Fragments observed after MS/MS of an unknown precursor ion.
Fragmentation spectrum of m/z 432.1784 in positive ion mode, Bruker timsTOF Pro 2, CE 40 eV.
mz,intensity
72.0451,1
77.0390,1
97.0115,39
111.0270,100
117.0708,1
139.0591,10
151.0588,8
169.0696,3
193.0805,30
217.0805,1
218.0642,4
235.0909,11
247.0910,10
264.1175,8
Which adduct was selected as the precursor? [M+H]+
Assigned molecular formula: C22H29N3O2S2
Structure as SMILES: s1c2c(c(C#N)c1NC(=O)CCNC(c1cccs1)C(C)(C)CO)CCCCC2
